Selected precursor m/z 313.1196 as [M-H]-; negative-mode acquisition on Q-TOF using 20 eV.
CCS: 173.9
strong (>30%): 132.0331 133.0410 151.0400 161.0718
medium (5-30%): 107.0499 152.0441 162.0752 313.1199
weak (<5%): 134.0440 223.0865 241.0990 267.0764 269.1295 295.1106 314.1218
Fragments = 161.0718 C9H9N2O-, 151.0400 C8H7O3-, 133.0410 C7H5N2O-, 132.0331 C7H4N2O-, 107.0499 C7H7O-
Formula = C17H18N2O4
Groups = carboxylic acid, amide, nitrile, benzene ring
Smiles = CCOc1ccc(C#N)cc1NC(=O)C1CC=CCC1C(=O)O
